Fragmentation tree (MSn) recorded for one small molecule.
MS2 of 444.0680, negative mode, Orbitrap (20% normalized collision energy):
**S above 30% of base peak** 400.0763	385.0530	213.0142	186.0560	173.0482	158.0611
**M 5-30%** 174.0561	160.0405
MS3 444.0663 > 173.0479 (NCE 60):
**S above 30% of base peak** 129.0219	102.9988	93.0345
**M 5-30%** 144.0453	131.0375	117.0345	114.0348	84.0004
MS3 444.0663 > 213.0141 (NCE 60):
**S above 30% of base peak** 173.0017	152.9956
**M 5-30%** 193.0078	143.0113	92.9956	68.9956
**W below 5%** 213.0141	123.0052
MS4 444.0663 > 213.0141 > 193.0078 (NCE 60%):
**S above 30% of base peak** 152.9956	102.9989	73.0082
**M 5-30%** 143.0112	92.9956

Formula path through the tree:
C20H12F6NO4- -(C10H5F6O2)-> C10H7NO2-
C20H12F6NO4- -(C12H9NO4)-> C8H3F6- -(FH)-> C8H2F5-
Identify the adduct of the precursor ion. [M-H]-
What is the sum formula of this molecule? C20H13F6NO4
What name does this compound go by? PROTAC ERRalpha ligand 2
Enter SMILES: COc1cc(C=C(C#N)C(=O)O)ccc1OCc1ccc(C(F)(F)F)cc1C(F)(F)F
